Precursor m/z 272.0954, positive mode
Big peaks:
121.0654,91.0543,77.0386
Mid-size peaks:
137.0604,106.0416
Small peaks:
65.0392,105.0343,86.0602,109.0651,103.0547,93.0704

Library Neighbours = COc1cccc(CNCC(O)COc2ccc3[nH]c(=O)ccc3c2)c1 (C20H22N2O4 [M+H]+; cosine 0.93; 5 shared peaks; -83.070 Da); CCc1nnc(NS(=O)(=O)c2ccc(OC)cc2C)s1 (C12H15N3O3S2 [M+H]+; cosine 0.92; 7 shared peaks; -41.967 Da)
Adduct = [M+H]+
Formula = C12H17NO4S
Precursor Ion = C12H18NO4S+
Fragments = 121.0654 C8H9O+; 106.0416 C7H6O+; 91.0543 C7H7+; 77.0386 C6H5+
Smiles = c1(OC)cc(C)ccc1S(=O)(=O)N1CCOCC1
Name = 4-(2-methoxy-4-methylbenzenesulfonyl)morpholine
Instrument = Bruker timsTOF Pro 2
Collision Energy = 40 eV
Ccs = 154.1
